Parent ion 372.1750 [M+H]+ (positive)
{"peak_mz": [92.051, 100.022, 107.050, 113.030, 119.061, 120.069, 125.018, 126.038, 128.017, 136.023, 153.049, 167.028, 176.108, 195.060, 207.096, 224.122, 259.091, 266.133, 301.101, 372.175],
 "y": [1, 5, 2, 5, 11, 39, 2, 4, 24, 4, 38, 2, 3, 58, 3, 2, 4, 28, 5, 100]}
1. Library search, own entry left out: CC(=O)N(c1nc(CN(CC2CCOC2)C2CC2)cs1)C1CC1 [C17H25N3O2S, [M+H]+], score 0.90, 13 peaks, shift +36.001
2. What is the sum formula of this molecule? C20H25N3O2S
3. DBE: 10
4. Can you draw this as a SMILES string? CC(=O)N(c1nc(CN2Cc3ccccc3OC(C)(C)C2)cs1)C1CC1
5. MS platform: Bruker timsTOF Pro 2
6. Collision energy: stepped 20/40/60 eV
7. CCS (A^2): 185.1
